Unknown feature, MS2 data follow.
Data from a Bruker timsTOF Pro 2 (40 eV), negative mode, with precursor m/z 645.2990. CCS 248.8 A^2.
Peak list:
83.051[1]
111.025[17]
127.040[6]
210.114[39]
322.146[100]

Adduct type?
[2M-H]-
Exact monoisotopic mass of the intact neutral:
323.1533
Give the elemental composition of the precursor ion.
C34H43F2N2O8-
Assign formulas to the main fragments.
322.146 C17H21FNO4-; 210.114 C11H16NO3-; 127.040 C6H7O3-; 111.025 C6H4FO-
Formula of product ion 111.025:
C6H4FO-
Neutral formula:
C17H22FNO4
Total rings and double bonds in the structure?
7
Groups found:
carboxylic acid, amide, benzene ring, piperidine, aryl fluoride
Q: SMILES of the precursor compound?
Fc1ccc(OC2CCN(C(=O)CC(C)CC(=O)O)CC2)cc1
